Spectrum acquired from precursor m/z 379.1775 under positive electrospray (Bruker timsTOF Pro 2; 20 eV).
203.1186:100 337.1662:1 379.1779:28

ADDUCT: [M+H]+
CANDIDATE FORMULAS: C21H22N4O3 (+2.7 ppm), C16H30F4OS2 (+7.4 ppm), C19H21F3N4O (+9.2 ppm); 85 CHNOPSFCl formulas within 10 ppm
FORMULA: C21H22N4O3
SMILES: COc1ccccc1-c1nnc(CN2CCc3c(cccc3NC(C)=O)C2)o1
NAME: N-(2-{[5-(2-methoxyphenyl)-1,3,4-oxadiazol-2-yl]methyl}-1,2,3,4-tetrahydroisoquinolin-5-yl)acetamide
